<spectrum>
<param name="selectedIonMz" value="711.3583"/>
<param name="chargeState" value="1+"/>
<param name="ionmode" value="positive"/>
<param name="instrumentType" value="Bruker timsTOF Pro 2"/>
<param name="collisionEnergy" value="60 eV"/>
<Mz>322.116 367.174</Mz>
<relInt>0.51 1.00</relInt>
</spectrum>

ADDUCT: [2M+Na]+
NEUTRAL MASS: 344.1848
FORMULA: C18H24N4O3
FRAGMENTS: 367.174 C18H24N4NaO3+, 322.116 C16H17N3NaO3+
SMILES: C1(NC(=O)N(C)C)CCCN(C(=O)CC2C(=O)Nc3ccccc32)C1
